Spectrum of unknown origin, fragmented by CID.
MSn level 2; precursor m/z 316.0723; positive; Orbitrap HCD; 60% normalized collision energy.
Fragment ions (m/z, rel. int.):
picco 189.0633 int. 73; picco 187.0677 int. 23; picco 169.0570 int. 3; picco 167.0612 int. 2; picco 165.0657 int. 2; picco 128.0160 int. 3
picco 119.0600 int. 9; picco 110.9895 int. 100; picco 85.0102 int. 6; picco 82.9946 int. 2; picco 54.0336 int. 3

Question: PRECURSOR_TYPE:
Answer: [M+H]+
Question: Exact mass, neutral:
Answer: 315.0653
Question: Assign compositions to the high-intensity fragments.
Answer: 189.0633 C8H8F3N2+, 169.0570 C8H7F2N2+, 119.0600 C7H7N2+, 110.9895 C5H3OS+, 85.0102 C4H5S+
Question: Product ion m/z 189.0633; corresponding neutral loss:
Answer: C5H5NOS
Question: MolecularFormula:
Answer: C13H12F3N3OS
Question: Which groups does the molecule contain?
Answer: amide, thiophene, pyrimidine, trifluoromethyl
Question: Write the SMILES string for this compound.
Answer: Cc1cc(C(F)(F)F)nc(CCNC(=O)c2ccsc2)n1
